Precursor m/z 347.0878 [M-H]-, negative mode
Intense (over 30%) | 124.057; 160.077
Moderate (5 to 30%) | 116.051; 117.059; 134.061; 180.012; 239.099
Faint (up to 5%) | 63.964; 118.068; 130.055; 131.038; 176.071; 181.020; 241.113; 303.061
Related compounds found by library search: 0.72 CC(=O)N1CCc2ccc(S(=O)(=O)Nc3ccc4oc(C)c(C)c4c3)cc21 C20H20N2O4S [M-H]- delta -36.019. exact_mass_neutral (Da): 348.0944. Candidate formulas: C13H20ClF3O5 (-0.2 ppm), C17H17FN2O3S (+2.0 ppm), C10H22Cl2N4O5 (-4.7 ppm); 109 CHNOPSFCl formulas within 10 ppm. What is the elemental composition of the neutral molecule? C17H17FN2O3S. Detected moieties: amide, aniline nitrogen, sulfonamide, benzene ring, aryl fluoride. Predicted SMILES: CC(=O)N1CCc2ccc(S(=O)(=O)Nc3ccc(F)cc3C)cc21. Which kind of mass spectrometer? Bruker timsTOF Pro 2. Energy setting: 60 eV. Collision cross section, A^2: 178.7.
